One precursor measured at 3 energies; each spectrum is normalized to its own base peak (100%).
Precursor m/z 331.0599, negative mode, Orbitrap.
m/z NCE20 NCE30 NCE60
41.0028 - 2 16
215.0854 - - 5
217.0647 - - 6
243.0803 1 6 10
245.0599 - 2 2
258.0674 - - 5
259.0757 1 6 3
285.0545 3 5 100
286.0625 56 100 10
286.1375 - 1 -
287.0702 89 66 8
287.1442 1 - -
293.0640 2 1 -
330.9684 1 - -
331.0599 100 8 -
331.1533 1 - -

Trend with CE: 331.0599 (C20H11O5-) dominant early, 285.0545 (C19H9O3-) dominant late.
Q: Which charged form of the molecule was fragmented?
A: [M-H]-
Q: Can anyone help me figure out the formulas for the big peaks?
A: 287.0702 C19H11O3-; 286.0625 C19H10O3-; 285.0545 C19H9O3-; 243.0803 C18H11O-; 41.0028 C2HO-
Q: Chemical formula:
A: C20H12O5
Q: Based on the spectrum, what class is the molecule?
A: Organoheterocyclic compounds > Benzopyrans > 1-benzopyrans
Q: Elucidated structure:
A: O=C1OC2(c3ccc(O)cc3Oc3cc(O)ccc32)c2ccccc21
Q: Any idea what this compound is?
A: fluorescein
